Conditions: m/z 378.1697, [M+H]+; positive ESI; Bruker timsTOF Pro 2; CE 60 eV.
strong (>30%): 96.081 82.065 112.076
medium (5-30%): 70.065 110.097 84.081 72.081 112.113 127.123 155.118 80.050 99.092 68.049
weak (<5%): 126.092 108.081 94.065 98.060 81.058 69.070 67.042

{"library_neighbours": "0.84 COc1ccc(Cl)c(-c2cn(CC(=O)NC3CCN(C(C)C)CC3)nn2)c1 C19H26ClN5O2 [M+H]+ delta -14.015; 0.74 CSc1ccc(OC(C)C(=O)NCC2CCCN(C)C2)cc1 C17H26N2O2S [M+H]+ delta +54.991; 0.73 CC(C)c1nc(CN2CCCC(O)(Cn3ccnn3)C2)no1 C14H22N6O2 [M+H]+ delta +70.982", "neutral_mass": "377.1619", "formula": "C18H24ClN5O2", "fragments": "112.113 C7H14N+; 112.076 C6H10NO+; 110.097 C7H12N+; 96.081 C6H10N+; 84.081 C5H10N+; 82.065 C5H8N+; 72.081 C4H10N+; 70.065 C4H8N+", "smiles": "CCN1CCC(NC(=O)Cn2cc(-c3ccc(Cl)c(OC)c3)nn2)CC1"}
